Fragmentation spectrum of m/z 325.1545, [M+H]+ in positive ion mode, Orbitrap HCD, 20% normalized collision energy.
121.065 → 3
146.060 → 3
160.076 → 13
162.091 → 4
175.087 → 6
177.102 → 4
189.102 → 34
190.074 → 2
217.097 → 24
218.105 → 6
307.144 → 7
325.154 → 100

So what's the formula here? C19H20N2O3. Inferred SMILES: Cc1ccc(OCC(=O)NN=C2CCOc3c(C)cccc32)cc1.
